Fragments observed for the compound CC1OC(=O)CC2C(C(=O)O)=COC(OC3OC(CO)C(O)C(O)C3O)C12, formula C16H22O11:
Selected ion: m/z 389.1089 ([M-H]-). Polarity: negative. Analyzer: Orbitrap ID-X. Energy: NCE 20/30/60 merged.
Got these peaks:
major (>30%): [59.0135 71.0135 89.0241 121.0656 183.0656]
moderate (5-30%): [69.0342 85.0293 95.0499 101.0241 106.0422 113.0242 119.0346 165.0553 179.0555 227.0554 389.1065]
minor (<5%): [44.9978 139.0758 209.0447]
